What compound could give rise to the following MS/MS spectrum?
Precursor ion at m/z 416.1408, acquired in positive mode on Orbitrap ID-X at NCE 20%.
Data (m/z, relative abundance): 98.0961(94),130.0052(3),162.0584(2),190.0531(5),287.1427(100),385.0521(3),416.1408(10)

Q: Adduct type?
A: [M+H]+
Q: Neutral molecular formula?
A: C18H26ClN3O4S
Q: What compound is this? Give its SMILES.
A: C1CN(C(=O)C2CCN(S(C)(=O)=O)CC2)CCC1COc1ccncc1Cl
